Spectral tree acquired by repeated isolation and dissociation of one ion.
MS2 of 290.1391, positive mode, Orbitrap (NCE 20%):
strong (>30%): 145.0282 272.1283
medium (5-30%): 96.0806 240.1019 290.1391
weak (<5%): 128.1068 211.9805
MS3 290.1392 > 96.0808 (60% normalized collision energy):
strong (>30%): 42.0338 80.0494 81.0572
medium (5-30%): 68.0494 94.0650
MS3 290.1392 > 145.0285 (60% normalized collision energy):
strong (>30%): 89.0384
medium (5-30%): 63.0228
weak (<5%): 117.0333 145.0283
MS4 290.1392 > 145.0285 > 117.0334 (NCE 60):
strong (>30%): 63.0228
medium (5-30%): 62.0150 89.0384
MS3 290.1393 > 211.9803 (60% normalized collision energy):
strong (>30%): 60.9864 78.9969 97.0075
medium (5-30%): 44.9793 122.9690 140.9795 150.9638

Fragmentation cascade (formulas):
C16H20NO4+ -(C10H10O4)-> C6H10N+
C16H20NO4+ -(C7H15NO2)-> C9H5O2+ -(CO)-> C8H5O+
Adduct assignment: [M+H]+. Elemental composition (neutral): C16H19NO4. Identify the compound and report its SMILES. COCC1(O)CCN(C(=O)c2coc3ccccc23)CC1.
